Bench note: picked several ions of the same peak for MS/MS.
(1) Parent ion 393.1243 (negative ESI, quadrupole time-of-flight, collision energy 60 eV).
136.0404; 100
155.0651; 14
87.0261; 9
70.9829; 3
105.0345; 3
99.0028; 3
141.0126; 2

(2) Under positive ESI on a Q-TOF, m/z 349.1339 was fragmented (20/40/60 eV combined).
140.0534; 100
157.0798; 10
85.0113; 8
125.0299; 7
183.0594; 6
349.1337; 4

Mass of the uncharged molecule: 348.1261 from 393.1243 as [M+HCOO]-; 348.1266 from 349.1339 as [M+H]+.
Molecular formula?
C16H20N4O3S
Peak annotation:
from the [M+HCOO]- precursor, 155.0651 C7H11N2S-; 136.0404 C7H6NO2-; 105.0345 C7H5O-
Structure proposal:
CCc1nc(C(C)NC(=O)NCCc2ccc([N+](=O)[O-])cc2)cs1
